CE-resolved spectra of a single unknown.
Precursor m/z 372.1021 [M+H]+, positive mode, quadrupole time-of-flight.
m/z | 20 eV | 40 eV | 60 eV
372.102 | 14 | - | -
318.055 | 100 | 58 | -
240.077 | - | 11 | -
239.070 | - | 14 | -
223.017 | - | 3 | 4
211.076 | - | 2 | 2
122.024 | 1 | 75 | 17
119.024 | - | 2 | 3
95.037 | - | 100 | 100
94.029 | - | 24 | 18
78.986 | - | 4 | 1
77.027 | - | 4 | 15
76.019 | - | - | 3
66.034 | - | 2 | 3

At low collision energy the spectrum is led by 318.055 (C14H12N3O4S+); at high energy, 95.037 (C5H5NO+) takes over.
Which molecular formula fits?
C18H17N3O4S
Structure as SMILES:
CS(=O)(=O)c1ccc(-c2noc(-c3ccnc(OC4CCC4)c3)n2)cc1
